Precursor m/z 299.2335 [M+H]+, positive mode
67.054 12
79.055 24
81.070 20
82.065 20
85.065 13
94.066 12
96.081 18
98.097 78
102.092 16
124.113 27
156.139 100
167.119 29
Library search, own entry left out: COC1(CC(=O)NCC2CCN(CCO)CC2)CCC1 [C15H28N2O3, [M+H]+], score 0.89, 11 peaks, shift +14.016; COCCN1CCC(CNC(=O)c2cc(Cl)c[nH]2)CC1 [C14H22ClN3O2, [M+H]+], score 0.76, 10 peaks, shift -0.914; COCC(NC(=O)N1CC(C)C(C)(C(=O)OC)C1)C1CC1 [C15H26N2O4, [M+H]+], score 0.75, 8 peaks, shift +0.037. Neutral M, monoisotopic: 298.2256. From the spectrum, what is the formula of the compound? C16H30N2O3. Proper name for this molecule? 2-(1-methoxycyclobutyl)-N-{[1-(2-methoxyethyl)piperidin-4-yl]methyl}acetamide. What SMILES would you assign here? COCCN1CCC(CNC(=O)CC2(OC)CCC2)CC1. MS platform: Bruker timsTOF Pro 2. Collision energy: 60 eV. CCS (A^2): 172.7.
